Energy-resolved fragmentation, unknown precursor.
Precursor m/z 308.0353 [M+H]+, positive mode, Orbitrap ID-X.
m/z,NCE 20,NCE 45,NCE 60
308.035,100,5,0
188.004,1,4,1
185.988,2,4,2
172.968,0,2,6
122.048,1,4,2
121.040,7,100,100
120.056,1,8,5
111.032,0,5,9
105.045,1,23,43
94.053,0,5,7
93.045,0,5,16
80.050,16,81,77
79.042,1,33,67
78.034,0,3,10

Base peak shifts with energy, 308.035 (C14H12Cl2N3O+) first, then 121.040 (C6H5N2O+) at the top of the ramp.
1. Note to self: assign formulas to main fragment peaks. 121.040 C6H5N2O+, 105.045 C6H5N2+, 93.045 C5H5N2+, 80.050 C5H6N+, 79.042 C5H5N+
2. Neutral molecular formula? C14H11Cl2N3O
3. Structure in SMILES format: CC(=NNC(=O)c1ccncc1)c1ccc(Cl)c(Cl)c1
